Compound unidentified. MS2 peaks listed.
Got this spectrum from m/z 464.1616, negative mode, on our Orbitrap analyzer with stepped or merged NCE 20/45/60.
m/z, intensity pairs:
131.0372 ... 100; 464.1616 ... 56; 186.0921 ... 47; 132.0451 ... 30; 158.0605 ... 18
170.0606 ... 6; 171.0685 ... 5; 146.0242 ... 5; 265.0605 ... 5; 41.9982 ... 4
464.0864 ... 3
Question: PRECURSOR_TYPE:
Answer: [M-H]-
Question: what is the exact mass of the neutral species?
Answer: 465.1689
Question: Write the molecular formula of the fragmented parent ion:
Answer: C28H22N3O4-
Question: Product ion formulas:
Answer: 186.0921 C12H12NO-; 170.0606 C11H8NO-; 158.0605 C10H8NO-; 132.0451 C8H6NO-; 131.0372 C8H5NO-
Question: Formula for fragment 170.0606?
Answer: C11H8NO-
Question: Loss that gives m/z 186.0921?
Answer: C16H10N2O3
Question: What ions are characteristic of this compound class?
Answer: 41.9982 = cyanate
Question: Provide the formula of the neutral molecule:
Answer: C28H23N3O4
Question: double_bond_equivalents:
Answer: 19
Question: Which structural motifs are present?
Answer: amide; lactam; imide; benzene ring; piperidine
Question: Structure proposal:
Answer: O=C1Nc2ccccc2C1C1CCN(C(=O)c2cccc(N3C(=O)c4ccccc4C3=O)c2)CC1
